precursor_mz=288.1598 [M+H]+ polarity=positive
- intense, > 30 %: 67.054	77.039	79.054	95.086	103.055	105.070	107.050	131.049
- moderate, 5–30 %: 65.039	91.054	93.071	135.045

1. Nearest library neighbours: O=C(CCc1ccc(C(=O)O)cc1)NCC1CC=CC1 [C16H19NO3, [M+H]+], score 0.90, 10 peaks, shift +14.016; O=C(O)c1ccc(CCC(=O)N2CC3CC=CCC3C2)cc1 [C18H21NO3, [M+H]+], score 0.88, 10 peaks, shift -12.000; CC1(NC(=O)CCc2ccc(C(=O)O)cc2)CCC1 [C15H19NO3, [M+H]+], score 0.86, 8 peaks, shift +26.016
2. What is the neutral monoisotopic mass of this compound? 287.1521
3. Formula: C17H21NO3
4. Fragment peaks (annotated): 131.049 C9H7O+; 107.050 C7H7O+; 105.070 C8H9+; 103.055 C8H7+; 95.086 C7H11+; 79.054 C6H7+; 77.039 C6H5+; 67.054 C5H7+
5. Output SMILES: O=C(CCc1ccc(C(=O)O)cc1)NCC1CC=CCC1
6. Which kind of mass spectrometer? Bruker timsTOF Pro 2
7. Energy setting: 60 eV
8. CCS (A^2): 172.3
